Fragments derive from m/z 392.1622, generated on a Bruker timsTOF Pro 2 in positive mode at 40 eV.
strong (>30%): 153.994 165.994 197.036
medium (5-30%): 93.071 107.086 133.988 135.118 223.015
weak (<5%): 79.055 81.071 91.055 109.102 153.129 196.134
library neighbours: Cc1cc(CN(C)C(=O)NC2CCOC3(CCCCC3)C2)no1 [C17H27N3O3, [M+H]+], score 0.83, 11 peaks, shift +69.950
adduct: [M+H]+
candidate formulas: C17H24F3N3O2S (+2.0 ppm), C22H27ClFNS (+3.2 ppm), C17H30ClN3OS2 (+7.8 ppm), C16H32ClF2NOS2 (-8.4 ppm); 110 CHNOPSFCl formulas within 10 ppm
formula: C17H24F3N3O2S
precursor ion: C17H25F3N3O2S+
fragments: 197.036 C6H8F3N2S+, 165.994 C5H3F3NS+, 153.994 C4H3F3NS+
smiles: CN(Cc1nc(C(F)(F)F)cs1)C(=O)NC1CCOC2(CCCCC2)C1
